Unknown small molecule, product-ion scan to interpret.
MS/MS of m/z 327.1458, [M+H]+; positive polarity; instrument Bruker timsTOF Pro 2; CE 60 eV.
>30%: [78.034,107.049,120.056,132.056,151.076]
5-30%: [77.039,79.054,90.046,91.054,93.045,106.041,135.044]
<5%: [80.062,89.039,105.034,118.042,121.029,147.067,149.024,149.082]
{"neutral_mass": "326.1379", "precursor_ion": "C17H19N4O3+", "fragments": "151.076 C9H11O2+, 135.044 C8H7O2+, 132.056 C7H6N3+, 120.056 C6H6N3+, 107.049 C7H7O+", "diagnostic_ions": "107.049 = hydroxybenzyl, 91.054 = benzyl/tropylium, 77.039 = phenyl", "formula": "C17H18N4O3", "smiles": "c1cc(CC(=O)NCc2nnc3ccccn23)cc(OC)c1OC", "name": "2-(3,4-dimethoxyphenyl)-N-({[1,2,4]triazolo[4,3-a]pyridin-3-yl}methyl)acetamide"}
